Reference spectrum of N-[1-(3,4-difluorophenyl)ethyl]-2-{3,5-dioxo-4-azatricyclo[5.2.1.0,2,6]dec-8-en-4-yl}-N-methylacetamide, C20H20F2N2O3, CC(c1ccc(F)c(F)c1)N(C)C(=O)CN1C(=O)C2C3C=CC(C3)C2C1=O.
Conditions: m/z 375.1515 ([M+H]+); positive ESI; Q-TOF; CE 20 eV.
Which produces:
# 0-5%
204.0661 375.1516
# 5-30%
141.0517
# 30-100%
169.0615 235.1082
CCS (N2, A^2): 182.9
